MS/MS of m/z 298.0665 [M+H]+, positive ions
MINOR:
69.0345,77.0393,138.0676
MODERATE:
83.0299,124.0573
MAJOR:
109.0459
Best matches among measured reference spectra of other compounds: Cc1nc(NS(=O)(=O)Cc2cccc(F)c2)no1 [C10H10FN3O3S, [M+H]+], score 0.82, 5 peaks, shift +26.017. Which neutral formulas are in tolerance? C12H12FN3O3S (+3.0 ppm), C15H8F5N (+5.2 ppm), C14H13ClFNO3 (+8.2 ppm); 54 CHNOPSFCl formulas within 10 ppm. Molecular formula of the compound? C12H12FN3O3S. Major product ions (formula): 109.0459 C7H6F+. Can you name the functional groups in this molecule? sulfonamide, benzene ring, aryl fluoride. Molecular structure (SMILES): O=S(=O)(Cc1ccccc1F)Nc1noc(C2CC2)n1. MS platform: Bruker timsTOF Pro 2. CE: 40 eV.
